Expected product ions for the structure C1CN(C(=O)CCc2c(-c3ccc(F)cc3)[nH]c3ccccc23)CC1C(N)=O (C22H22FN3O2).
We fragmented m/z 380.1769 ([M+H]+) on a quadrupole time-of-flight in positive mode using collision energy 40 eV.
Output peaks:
mz <- c(86.060, 98.061, 115.087, 197.077, 224.088)
relInt <- c(0.03, 0.11, 0.19, 0.06, 1.00)
